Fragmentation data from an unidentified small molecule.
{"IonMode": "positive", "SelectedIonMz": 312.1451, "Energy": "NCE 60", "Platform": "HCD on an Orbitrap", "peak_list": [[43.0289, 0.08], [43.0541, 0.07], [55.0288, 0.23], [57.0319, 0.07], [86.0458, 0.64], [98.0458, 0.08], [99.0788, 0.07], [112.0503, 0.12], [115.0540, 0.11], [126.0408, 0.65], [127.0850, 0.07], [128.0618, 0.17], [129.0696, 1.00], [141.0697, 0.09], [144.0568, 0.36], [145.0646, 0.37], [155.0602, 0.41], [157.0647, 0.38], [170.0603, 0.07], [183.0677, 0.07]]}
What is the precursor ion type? [M+H]+
Chemical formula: C16H17N5O2
What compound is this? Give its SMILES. CCCn1nnc(NC(=O)COc2ccc3ccccc3c2)n1
